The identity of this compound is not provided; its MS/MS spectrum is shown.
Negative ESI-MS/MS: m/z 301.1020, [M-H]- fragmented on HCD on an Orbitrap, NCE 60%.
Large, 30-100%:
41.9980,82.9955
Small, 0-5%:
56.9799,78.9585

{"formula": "C16H18N2O2S", "groups": "amide, benzene ring, thiophene", "smiles": "Cc1ccc(C(=O)NCCNC(=O)c2cccs2)cc1C"}
